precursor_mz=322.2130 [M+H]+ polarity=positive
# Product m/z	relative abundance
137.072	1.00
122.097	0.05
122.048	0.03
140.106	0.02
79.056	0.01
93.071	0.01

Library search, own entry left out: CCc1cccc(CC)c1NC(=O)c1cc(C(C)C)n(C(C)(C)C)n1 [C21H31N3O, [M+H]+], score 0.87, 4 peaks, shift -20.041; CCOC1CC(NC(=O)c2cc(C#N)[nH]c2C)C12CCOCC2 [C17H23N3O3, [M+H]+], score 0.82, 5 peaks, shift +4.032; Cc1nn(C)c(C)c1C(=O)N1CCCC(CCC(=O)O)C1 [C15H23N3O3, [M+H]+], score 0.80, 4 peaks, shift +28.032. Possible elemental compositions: C17H27N3O3 (+1.5 ppm), C11H28N7O2P (+4.7 ppm), C12H25F2N7O (-9.8 ppm); 16 CHNOPSFCl formulas within 10 ppm. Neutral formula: C17H27N3O3. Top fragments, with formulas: 137.072 C7H9N2O+; 122.097 C8H12N+; 122.048 C6H6N2O+. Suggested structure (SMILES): c1(C(=O)N2CCC3(CC2)C(O)CC3OCC)cc(C(C)C)[nH]n1. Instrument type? Bruker timsTOF Pro 2. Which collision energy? 40 eV. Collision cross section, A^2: 181.5.
